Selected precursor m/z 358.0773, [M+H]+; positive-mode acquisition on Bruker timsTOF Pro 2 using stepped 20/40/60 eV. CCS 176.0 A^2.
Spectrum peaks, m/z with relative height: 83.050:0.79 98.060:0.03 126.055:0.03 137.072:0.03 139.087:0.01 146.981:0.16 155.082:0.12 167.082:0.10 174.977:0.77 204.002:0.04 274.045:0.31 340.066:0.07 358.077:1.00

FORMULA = C15H14ClF2N3O3
NAME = 4-chloro-2,5-difluoro-N-{[(2S,3S)-2-(3-methyl-1,2,4-oxadiazol-5-yl)oxolan-3-yl]methyl}benzamide
SMILES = Cc1noc(C2OCCC2CNC(=O)c2cc(F)c(Cl)cc2F)n1
